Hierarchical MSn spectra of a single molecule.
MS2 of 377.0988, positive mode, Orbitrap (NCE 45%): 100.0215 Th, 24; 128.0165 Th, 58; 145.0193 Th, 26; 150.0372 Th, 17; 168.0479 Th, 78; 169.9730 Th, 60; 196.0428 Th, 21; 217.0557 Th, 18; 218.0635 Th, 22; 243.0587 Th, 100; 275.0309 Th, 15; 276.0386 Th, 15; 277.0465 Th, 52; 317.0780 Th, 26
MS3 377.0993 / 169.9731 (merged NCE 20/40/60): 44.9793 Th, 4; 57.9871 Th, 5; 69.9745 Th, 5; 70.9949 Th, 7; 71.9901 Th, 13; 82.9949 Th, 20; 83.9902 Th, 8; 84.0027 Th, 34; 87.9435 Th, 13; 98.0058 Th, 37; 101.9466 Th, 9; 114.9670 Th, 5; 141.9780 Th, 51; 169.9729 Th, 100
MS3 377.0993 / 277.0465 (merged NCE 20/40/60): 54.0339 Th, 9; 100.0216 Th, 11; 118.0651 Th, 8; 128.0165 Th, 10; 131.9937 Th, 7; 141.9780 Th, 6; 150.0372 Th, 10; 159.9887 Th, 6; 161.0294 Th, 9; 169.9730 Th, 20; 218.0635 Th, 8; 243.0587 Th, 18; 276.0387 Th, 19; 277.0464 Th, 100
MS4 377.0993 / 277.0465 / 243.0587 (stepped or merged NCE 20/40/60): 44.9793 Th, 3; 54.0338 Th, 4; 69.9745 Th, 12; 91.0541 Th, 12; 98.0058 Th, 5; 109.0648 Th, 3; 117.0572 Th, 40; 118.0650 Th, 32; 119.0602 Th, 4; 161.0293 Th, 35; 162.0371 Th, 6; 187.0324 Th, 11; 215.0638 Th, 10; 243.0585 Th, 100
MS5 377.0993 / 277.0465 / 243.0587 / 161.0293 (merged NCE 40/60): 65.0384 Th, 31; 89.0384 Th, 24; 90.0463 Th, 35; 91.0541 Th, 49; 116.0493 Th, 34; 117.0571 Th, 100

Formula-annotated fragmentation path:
C18H21N2O3S2+, minus C12H17NO2 gives C6H4NOS2+
C18H21N2O3S2+, minus C5H8O2 gives C13H13N2OS2+, minus H2S gives C13H11N2OS+
1. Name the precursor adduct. [M+H]+
2. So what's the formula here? C18H20N2O3S2
3. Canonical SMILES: c1(SC(CC)C(=O)OC)nc2c(c(=O)n1-c1ccc(C)cc1)SCC2
